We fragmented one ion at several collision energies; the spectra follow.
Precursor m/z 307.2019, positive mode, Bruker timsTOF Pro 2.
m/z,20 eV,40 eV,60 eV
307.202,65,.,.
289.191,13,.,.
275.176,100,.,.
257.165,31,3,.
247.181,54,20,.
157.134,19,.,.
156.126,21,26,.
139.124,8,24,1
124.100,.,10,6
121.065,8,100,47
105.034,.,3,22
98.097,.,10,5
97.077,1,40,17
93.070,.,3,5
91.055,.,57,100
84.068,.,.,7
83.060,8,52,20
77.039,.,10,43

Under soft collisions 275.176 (C16H23N2O2+) leads; under hard collisions 91.055 (C7H7+) leads.
{"adduct": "[M+H]+", "fragments": "289.191 C17H25N2O2+; 275.176 C16H23N2O2+; 257.165 C16H21N2O+; 247.181 C15H23N2O+; 157.134 C8H17N2O+; 156.126 C8H16N2O+; 139.124 C8H15N2+; 121.065 C8H9O+", "formula": "C17H26N2O3", "smiles": "COC(C(=O)N1CCN(CC(C)(C)O)CC1)c1ccccc1"}
